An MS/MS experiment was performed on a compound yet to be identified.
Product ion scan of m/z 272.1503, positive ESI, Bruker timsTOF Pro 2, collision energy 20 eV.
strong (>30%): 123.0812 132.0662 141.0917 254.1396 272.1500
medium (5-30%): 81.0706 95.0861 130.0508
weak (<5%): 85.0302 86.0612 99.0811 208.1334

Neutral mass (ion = [M+H]+): 272.1503 - 1.0073 = 271.1430 Da.
At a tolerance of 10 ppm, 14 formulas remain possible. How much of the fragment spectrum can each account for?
C13H21NO5 +3.9 ppm, 99%
C11H18FN5O2 -5.3 ppm, 67%
C12H22N3O2P -7.2 ppm, 67%
C7H22N5O4P +7.7 ppm, 56%
C14H22FNOS +8.9 ppm, 57%
Record: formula C13H21NO5; mass accuracy +3.9 ppm; RDBE 4; chosen by fragment support.
Diagnostic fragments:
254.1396 C13H20NO4+, loss of water (H2O)
141.0917 C8H13O2+, loss of C5H9NO3
132.0662 C5H10NO3+, loss of C8H12O2
130.0508 C5H8NO3+, loss of C8H14O2
123.0812 C8H11O+, loss of C5H11NO4
95.0861 C7H11+, loss of C6H11NO5
81.0706 C6H9+, loss of C7H13NO5
Assign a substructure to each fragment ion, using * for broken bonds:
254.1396 *C(=O)C1CN(C(=O)CCC2CCC(C)O2)CCO1
141.0917 *C(=O)CCC1CCC(C)O1
132.0662 *N1CCOC(C(=O)O)C1
130.0508 *N1CCOC(C(=O)O)C1
Formula C13H21NO5 - structure O1C(C)CCC1CCC(=O)N1CCOC(C(=O)O)C1.
